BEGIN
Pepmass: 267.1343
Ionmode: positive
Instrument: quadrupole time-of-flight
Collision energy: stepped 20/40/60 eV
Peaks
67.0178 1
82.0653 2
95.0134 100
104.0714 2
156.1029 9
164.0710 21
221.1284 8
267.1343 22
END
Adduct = [M+H]+
Formula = C13H18N2O4
Smiles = CCN(CC(=O)O)C1CC(NC(=O)c2ccoc2)C1
